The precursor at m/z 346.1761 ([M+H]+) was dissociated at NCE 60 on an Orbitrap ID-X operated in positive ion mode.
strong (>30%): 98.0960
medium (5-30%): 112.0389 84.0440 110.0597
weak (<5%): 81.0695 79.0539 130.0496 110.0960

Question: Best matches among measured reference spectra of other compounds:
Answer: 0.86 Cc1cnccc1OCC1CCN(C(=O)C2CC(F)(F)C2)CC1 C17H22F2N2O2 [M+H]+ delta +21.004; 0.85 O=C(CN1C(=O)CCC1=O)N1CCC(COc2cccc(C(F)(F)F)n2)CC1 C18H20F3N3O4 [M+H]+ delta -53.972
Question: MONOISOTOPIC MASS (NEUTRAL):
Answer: 345.1689
Question: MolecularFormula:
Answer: C18H23N3O4
Question: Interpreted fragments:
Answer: 112.0389 C5H6NO2+; 98.0960 C6H12N+; 84.0440 C4H6NO+
Question: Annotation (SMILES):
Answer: Cc1cccnc1OCC1CCN(C(=O)CN2C(=O)CCC2=O)CC1
